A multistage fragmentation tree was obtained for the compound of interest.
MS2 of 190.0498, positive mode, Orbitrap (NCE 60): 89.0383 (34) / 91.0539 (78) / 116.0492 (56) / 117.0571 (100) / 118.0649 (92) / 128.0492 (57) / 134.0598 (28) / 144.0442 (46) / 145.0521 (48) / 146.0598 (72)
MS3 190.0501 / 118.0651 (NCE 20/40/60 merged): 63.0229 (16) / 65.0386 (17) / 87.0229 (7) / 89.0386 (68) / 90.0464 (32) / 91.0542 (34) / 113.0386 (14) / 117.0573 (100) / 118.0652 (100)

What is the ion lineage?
C10H8NO3+, minus C2O3 gives C8H8N+
adduct	[M+H]+
formula	C10H7NO3
smiles	O=C(O)c1ccc(O)c2ncccc12
